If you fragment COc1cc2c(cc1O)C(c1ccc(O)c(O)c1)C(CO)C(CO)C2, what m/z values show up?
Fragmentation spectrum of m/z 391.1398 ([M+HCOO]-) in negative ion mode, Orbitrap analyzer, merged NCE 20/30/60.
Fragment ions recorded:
mz = np.array([345.1328,295.1532,241.0497,99.0084])
height = np.array([100,73,54,42])
label = ["C19H21O6-","","C14H9O4-",""]
